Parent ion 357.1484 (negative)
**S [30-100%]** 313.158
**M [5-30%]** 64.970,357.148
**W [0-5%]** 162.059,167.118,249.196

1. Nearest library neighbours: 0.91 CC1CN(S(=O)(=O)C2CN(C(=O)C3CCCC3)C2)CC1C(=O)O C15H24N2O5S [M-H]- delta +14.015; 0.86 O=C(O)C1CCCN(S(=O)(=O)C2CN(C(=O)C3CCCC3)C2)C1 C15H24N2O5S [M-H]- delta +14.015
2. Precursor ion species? [M-H]-
3. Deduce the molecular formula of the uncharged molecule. C16H26N2O5S
4. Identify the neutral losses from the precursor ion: CO2 (carbon dioxide) to 313.158
5. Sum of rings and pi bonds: 5
6. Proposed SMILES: CCC1C(C(=O)O)CCN1S(=O)(=O)C1CN(C(=O)C2CCCC2)C1
7. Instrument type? Orbitrap ID-X
8. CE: 20% (normalized)
